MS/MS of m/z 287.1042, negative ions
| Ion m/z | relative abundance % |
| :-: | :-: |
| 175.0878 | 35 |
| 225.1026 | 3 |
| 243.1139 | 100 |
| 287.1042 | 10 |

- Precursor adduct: [M-H]-
- Formulas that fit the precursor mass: C15H16N2O4 (+1.6 ppm), C12H17FN2O5 (-2.3 ppm), C11H23F2O2PS (-3.4 ppm); 38 CHNOPSFCl formulas within 10 ppm
- Which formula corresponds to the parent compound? C15H16N2O4
- What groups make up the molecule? carboxylic acid, amide, benzene ring
- Structure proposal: O=C(Nc1cccc(NC(=O)C2(C(=O)O)CC2)c1)C1CC1
- Which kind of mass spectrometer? Bruker timsTOF Pro 2
- Collision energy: 20 eV
- CCS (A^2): 175.1
